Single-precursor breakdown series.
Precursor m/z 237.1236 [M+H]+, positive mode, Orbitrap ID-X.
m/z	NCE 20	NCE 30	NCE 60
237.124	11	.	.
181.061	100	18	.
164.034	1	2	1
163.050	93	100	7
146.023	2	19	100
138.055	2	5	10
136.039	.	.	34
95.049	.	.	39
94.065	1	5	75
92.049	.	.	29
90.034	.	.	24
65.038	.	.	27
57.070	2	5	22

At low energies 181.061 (C8H9N2O3+) dominates the spectrum; 146.023 (C8H4NO2+) does so at high energies.
{"formula": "C12H16N2O3", "smiles": "CC(C)(C)NC(=O)Nc1cccc(C(=O)O)c1", "name": "3-[(tert-butylcarbamoyl)amino]benzoic acid"}
